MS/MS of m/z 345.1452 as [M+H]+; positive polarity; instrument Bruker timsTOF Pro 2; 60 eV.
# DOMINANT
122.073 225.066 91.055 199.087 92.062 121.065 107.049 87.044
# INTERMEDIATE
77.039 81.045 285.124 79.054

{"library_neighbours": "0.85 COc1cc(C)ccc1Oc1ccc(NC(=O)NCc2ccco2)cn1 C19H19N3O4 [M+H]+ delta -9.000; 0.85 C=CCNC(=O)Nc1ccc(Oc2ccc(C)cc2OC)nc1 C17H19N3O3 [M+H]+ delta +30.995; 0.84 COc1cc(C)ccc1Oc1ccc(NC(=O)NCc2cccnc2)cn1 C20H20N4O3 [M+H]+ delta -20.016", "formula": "C18H20N2O5", "diagnostic_ions": "77.039 = phenyl", "smiles": "COc1cc(C)ccc1Oc1ccc(NC(=O)C2COCCO2)cn1"}
